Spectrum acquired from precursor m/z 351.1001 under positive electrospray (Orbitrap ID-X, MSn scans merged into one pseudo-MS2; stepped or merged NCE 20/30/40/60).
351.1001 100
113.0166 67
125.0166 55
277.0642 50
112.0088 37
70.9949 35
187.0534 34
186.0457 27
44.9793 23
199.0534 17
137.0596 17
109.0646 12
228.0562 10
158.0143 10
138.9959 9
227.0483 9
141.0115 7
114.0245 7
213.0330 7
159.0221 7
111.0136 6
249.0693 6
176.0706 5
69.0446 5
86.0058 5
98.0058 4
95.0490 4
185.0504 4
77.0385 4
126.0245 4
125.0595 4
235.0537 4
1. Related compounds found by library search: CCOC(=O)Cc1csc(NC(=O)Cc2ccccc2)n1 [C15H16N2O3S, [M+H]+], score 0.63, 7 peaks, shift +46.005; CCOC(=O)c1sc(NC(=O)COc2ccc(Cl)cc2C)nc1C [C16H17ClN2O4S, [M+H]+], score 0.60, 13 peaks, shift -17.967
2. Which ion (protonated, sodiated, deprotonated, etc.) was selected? [M+H]+
3. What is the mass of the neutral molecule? 350.0936
4. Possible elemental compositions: C16H18N2O5S (-2.3 ppm), C10H17F3N2O8 (-2.5 ppm), C17H19O6P (+2.6 ppm), C12H21ClF2O7 (-4.5 ppm), C11H21F3N2O3S2 (-5.0 ppm); 56 CHNOPSFCl formulas within 5 ppm
5. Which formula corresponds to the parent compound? C16H18N2O5S
6. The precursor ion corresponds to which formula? C16H19N2O5S+
7. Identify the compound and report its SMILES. CCOC(=O)Cc1csc(NC(=O)COc2ccc(OC)cc2)n1
